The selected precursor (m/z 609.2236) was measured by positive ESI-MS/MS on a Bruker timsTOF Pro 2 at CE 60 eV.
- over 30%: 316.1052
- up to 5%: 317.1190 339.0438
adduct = [2M+Na]+
formula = C17H15N3O2
fragments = 316.1052 C17H15N3NaO2+
